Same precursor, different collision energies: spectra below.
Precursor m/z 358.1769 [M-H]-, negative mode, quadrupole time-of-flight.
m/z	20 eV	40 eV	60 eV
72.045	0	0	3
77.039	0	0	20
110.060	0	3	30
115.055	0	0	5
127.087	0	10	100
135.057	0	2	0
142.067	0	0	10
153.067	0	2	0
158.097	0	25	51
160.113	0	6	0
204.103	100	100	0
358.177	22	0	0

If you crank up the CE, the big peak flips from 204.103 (C12H14NO2-) to 127.087 (C6H11N2O-).
FRAGMENTS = 204.103 C12H14NO2-, 158.097 C11H12N-, 142.067 C10H8N-, 127.087 C6H11N2O-, 110.060 C6H8NO-, 77.039 C6H5-
FORMULA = C19H25N3O4
SMILES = NC(=O)C1CCC(NC(=O)N2CCC(c3ccccc3C(=O)O)CC2)C1
